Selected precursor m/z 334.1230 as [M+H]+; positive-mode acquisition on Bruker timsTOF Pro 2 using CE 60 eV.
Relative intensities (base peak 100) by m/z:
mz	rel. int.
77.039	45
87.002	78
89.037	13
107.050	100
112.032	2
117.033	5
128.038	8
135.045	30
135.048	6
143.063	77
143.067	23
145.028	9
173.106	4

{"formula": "C16H19N3O3S", "smiles": "CC(C)(C)c1nnc(CNC(=O)Cc2ccc(C(=O)O)cc2)s1"}
